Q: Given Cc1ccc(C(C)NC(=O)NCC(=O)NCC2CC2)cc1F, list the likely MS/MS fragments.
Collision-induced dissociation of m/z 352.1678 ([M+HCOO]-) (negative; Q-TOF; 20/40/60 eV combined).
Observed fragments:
+++ [over 30%]: m/z 127.088 [C6H11N2O-] / 306.163 [C16H21FN3O2-]
++ [5 to 30%]: m/z 153.067 [C7H9N2O2-]
CCS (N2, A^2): 186.1
